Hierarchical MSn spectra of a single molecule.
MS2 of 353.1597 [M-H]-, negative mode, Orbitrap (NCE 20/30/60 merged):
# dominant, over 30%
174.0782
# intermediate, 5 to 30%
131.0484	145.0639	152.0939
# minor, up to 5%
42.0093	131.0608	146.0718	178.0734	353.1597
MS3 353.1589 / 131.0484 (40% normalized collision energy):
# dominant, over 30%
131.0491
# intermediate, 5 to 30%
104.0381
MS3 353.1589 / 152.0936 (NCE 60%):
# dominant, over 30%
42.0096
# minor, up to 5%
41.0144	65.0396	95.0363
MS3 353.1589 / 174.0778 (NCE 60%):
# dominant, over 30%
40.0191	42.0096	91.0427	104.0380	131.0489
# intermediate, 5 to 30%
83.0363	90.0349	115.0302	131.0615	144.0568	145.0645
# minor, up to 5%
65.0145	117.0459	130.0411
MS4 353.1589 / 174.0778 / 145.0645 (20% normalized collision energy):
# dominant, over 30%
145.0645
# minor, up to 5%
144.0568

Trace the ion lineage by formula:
C15H17N10O-, minus C9H7N5O gives C6H10N5-
C15H17N10O-, minus C7H9N5O gives C8H8N5-, minus HN2 gives C8H7N3-
{"formula": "C15H18N10O", "smiles": "c1cc(NC(=O)NC2CCc3nnnn3CC2)cc(-n2nnnc2C)c1"}
